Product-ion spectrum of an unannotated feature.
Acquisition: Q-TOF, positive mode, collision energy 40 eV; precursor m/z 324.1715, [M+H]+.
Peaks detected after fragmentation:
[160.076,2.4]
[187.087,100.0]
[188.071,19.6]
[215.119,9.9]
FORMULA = C19H21N3O2
SMILES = CCN(C(=O)c1ccc2c(c1)CCC(=O)N2C)c1cccnc1C
